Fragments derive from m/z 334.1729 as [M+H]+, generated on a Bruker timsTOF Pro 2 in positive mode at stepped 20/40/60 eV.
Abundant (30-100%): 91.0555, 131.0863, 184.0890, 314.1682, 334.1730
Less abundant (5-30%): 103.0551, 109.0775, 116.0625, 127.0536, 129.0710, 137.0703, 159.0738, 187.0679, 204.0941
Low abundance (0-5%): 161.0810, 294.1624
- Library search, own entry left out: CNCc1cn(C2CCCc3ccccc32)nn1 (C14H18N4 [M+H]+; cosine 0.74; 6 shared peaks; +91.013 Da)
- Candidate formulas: C20H25ClFN (-1.0 ppm), C18H21F2N3O (+1.1 ppm), C12H23N5O6 (+2.4 ppm), C10H25F2N5O3S (+3.0 ppm), C16H23N5OS (+9.9 ppm); 35 CHNOPSFCl formulas within 10 ppm
- Assigned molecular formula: C18H21F2N3O
- Exercise: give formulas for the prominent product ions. 314.1682 C18H21FN3O+; 294.1624 C18H20N3O+; 204.0941 C8H12F2N3O+; 187.0679 C8H9F2N2O+; 184.0890 C8H11FN3O+; 159.0738 C7H9F2N2+; 137.0703 C7H9N2O+; 127.0536 C10H7+
- What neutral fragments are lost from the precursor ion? FH (hydrogen fluoride) to 314.1682
- Deduced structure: Cc1nn(C(F)F)c(C)c1CC(=O)NC1CCc2ccccc2C1
